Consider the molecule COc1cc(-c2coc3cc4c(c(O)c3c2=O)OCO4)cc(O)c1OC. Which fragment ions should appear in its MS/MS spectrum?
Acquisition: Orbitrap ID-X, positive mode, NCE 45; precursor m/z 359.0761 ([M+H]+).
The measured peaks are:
     Ion m/z  rel_int [%]
=========================
    164.0466           19
    180.0051           14
    181.0130           30
    198.0157           11
    206.0209           12
    241.0495           31
    256.0365           30
    269.0443           11
    270.0522           92
    284.0318           31
    297.0390            7
    298.0471           57
    299.0550           81
    315.0498            9
    326.0420          100
    327.0500           14
    329.0288            8
    343.0443           24
    344.0524           23
    359.0755           54
